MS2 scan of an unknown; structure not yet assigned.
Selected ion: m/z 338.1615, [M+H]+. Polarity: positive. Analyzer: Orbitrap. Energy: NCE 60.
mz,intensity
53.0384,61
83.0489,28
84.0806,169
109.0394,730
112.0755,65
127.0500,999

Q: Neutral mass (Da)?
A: 337.1539
Q: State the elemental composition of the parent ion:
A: C18H20N5O2+
Q: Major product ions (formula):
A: 112.0755 C6H10NO+, 109.0394 C5H5N2O+, 84.0806 C5H10N+, 53.0384 C4H5+
Q: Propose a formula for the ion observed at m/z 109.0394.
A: C5H5N2O+
Q: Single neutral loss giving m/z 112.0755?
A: C12H10N4O
Q: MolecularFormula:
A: C18H19N5O2
Q: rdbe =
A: 12
Q: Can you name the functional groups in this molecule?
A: amide; benzene ring; pyrrolidine; pyrazole
Q: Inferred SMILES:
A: c1(C2CN(C(=O)c3cc(C)[nH]n3)CC2C)nc(-c2ccccc2)no1
